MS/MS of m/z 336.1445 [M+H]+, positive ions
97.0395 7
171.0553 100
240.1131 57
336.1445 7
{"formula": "C18H17N5O2", "fragments": "240.1131 C14H14N3O+; 171.0553 C10H7N2O+; 97.0395 C4H5N2O+", "groups": "amide; benzene ring; pyrrolidine; pyrazole; pyrimidine", "smiles": "O=C(c1cccc(-n2cccn2)c1)N1CCC(Oc2ncccn2)C1", "instrument": "Orbitrap ID-X", "collision_energy": "NCE 20"}
